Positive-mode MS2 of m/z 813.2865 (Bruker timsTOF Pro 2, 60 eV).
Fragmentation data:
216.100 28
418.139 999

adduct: [2M+Na]+
formula: C21H21N3O5
precursor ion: C42H42N6NaO10+
smiles: COC(=O)CCN(Cc1ccccc1)C(=O)Cn1c(=O)[nH]c2ccccc2c1=O
name: methyl 3-[N-benzyl-2-(2,4-dioxo-1,2,3,4-tetrahydroquinazolin-3-yl)acetamido]propanoate
